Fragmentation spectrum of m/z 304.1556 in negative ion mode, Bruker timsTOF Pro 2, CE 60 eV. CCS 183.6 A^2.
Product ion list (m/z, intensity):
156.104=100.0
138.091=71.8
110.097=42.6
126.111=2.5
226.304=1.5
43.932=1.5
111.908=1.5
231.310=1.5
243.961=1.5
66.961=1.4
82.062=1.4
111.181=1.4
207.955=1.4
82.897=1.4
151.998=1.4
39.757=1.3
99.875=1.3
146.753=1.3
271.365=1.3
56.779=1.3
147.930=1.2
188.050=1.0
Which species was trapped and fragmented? [M-H]-. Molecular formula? C17H23NO4. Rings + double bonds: 7. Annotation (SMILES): COc1ccc(CC(=O)N2CCCCC2CCC(=O)O)cc1. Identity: 3-{1-[2-(4-methoxyphenyl)acetyl]piperidin-2-yl}propanoic acid.
